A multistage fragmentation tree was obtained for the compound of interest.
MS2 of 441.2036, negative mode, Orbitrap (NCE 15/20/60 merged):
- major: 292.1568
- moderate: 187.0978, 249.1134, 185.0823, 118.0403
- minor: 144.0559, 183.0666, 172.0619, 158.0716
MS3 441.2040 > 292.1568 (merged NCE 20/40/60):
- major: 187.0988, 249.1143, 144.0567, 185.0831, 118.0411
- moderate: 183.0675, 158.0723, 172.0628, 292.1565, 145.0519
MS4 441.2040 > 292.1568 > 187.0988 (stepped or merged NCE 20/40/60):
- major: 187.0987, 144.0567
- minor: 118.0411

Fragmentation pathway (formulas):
C25H25N6O2- -(C8H7NO2)-> C17H18N5- -(C7H7N)-> C10H11N4-
1. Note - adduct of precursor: [M-H]-
2. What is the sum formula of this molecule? C25H26N6O2
3. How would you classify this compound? Benzenoids / Benzene and substituted derivatives
4. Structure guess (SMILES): COc1ccc(NC(=O)N2CCC3(C2)Nc2cccnc2N=C3NCc2ccccc2)cc1
